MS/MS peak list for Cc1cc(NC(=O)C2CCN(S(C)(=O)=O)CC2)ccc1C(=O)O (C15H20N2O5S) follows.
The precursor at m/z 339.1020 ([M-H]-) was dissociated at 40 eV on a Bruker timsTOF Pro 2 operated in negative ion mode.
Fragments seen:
78.9729 6 HNO2S-
78.9861 6 CH3O2S-
93.9967 40 CH4NO2S-
106.0662 87 C7H8N-
150.0565 11 C8H8NO2-
162.0591 2 C6H12NO2S-
217.1350 100 C13H17N2O-
261.1231 73 C14H17N2O3-
CCS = 193.1
